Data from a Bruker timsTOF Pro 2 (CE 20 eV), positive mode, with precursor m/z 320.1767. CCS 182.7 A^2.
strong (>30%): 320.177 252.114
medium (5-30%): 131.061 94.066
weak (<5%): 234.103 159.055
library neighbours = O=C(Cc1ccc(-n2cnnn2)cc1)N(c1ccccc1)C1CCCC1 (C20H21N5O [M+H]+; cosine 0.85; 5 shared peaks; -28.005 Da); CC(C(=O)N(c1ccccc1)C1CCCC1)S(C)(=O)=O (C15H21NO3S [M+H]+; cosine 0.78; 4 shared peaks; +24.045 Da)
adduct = [M+Na]+
formula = C15H27N3OS
fragments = 252.114 C10H19N3NaOS+, 94.066 C6H8N+
groups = tertiary amine; urea; thioether; piperidine
smiles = C=CCN1CCC(NC(=O)N2CCSC(C)C2C)CC1
